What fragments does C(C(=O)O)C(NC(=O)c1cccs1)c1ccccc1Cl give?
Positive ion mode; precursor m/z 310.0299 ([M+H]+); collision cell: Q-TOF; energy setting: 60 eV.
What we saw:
big peaks (30-100%) | 110.9904
mid-size peaks (5-30%) | 77.0394 82.9958 101.0392 102.0466 113.0158
small peaks (0-5%) | 85.0115 137.0156
